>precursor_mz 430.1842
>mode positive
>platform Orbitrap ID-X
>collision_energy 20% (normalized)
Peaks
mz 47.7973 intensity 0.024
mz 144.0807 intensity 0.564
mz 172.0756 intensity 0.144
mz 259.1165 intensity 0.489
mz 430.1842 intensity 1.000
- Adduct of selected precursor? [M+H]+
- Formula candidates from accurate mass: C13H29Cl2N9O3 (-0.3 ppm), C15H30F2N5O3PS (-1.4 ppm), C22H22F3N5O (-1.7 ppm), C15H31N3O9S (-2.7 ppm); 65 CHNOPSFCl formulas within 5 ppm
- Formula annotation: C22H22F3N5O
- Formula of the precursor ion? C22H23F3N5O+
- Peak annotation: 259.1165 C11H14F3N4+; 172.0756 C11H10NO+; 144.0807 C10H10N+
- Translate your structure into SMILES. Cn1cc(CC(=O)N2CC3CN(c4nccc(C(F)(F)F)n4)CC3C2)c2ccccc21
